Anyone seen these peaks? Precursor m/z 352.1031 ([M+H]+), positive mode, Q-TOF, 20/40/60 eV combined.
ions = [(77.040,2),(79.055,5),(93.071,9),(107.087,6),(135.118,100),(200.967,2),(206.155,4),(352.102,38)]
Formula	C16H22BrN3O
Precursor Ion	C16H23BrN3O+
Fragments	206.155 C13H20NO+; 135.118 C10H15+; 107.087 C8H11+; 93.071 C7H9+; 79.055 C6H7+
Name	N-(adamantan-2-yl)-3-(4-bromo-1H-pyrazol-1-yl)propanamide
Smiles	C(=O)(CCn1cc(Br)cn1)NC1C2CC3CC(C2)CC1C3
